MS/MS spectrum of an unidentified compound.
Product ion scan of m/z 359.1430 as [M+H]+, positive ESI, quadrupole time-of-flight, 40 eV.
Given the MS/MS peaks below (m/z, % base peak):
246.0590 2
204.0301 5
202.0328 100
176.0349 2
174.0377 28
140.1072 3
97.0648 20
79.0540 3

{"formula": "C19H22N2O3S", "smiles": "Cc1nc(-c2cccc(C(=O)N3CCOC4(CCCOC4)C3)c2)cs1"}
